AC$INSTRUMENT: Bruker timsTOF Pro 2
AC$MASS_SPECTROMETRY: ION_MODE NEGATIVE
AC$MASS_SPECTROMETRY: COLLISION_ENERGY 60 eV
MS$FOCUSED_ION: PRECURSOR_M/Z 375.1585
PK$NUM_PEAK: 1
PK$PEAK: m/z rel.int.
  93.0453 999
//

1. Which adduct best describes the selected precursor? [M+HCOO]-
2. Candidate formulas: C16H19FN6O (-0.4 ppm), C18H23ClN4 (-2.5 ppm), C11H19F5N6 (+3.5 ppm), C15H23F5O2 (-4.6 ppm), C12H25ClF2N4O2 (-9.4 ppm); 46 CHNOPSFCl formulas within 10 ppm
3. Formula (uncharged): C16H19FN6O
4. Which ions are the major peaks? 93.0453 C5H5N2-
5. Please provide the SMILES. O=C(NCC1CC(F)CN1Cc1ncccn1)Nc1cccnc1
